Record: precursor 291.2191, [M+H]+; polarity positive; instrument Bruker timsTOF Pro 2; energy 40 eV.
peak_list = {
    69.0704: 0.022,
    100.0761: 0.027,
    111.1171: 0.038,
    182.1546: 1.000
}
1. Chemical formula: C16H26N4O
2. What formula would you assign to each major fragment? 182.1546 C11H20NO+, 111.1171 C8H15+
3. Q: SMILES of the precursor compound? CCC1CCC(C(=O)NCCn2cnnc2C2CC2)CC1
